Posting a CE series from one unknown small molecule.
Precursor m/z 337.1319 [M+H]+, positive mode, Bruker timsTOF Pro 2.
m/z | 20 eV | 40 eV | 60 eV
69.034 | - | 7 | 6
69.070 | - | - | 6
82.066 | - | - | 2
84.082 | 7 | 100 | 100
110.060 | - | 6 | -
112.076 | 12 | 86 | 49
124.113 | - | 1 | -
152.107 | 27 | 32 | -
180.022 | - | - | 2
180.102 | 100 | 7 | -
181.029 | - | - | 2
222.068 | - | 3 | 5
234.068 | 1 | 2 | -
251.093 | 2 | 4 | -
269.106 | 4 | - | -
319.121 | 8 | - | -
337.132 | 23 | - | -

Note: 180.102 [C10H14NO2+] is the top peak at low CE, replaced by 84.082 [C5H10N+] once the energy is high.
{"fragments": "180.102 C10H14NO2+, 152.107 C9H14NO+, 112.076 C6H10NO+, 84.082 C5H10N+", "formula": "C17H21ClN2O3", "smiles": "Cc1cc(Cl)cc(NC(=O)C2CCCN(C(=O)C3CC3)C2)c1O"}
